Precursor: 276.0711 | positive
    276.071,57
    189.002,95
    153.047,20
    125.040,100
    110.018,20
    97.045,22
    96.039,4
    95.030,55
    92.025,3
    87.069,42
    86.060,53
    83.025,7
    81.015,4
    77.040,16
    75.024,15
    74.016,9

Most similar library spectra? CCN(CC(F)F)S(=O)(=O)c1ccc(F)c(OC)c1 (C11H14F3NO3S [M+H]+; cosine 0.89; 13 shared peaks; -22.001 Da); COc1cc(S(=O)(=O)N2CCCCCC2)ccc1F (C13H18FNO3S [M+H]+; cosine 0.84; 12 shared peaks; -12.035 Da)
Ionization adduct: [M+H]+
MolecularFormula: C11H14FNO4S
Observed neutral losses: C4H9NO (morpholine) to 189.002
Record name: 4-(4-fluoro-3-methoxybenzenesulfonyl)morpholine
Enter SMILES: COc1cc(S(=O)(=O)N2CCOCC2)ccc1F
MS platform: Bruker timsTOF Pro 2
Collision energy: stepped 20/40/60 eV
CCS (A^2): 155.2
